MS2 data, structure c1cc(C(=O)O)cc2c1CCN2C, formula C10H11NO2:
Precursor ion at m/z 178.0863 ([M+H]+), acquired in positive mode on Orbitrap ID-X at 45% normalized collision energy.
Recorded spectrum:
#mass/charge;RelativeIntensity;Ion
86.004;100.0;
105.070;3.0;C8H9+
107.000;2.1;
118.065;21.9;C8H8N+
144.045;3.8;C9H6NO+
150.091;21.8;C9H12NO+
162.055;33.6;C9H8NO2+
163.063;67.2;C9H9NO2+
178.086;5.2;C10H12NO2+
